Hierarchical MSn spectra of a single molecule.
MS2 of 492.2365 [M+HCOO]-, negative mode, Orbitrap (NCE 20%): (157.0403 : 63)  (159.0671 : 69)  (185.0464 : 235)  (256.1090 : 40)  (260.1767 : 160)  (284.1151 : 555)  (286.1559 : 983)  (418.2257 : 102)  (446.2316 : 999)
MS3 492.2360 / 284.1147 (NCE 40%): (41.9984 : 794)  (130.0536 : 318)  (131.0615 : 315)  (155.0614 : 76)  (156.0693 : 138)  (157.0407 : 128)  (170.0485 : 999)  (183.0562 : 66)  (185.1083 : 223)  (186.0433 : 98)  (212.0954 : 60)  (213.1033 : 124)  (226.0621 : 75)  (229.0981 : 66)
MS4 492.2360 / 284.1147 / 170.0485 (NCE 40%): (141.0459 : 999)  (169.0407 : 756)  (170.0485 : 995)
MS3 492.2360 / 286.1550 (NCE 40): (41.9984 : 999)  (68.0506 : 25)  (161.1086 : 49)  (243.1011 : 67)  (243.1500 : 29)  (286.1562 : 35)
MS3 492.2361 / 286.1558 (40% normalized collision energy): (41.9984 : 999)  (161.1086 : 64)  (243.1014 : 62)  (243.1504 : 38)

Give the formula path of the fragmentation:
C25H30N7O4-, minus C11H16N2O2 gives C14H14N5O2-
C25H30N7O4-, minus C9H10N4O2 gives C16H20N3O2-
C25H30N7O4-, minus C9H10N4O2 gives C16H20N3O2-
1. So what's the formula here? C24H29N7O2
2. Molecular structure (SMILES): CCCC(NC(=O)Cc1ccc(-n2cnnn2)cc1)C(=O)Nc1cccc(N2CCCC2)c1
